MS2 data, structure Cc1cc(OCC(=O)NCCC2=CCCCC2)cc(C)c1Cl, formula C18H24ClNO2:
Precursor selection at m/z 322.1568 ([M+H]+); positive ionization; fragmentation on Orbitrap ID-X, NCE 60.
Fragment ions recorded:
67.0539  100 = C5H7+
169.0415  29 = C9H10ClO+
109.1009  21 = C8H13+
157.0413  19 = C8H10ClO+
42.0336  14 = C2H4N+
139.0307  11 = C8H8Cl+
141.0463  10 = C8H10Cl+
167.0369  10
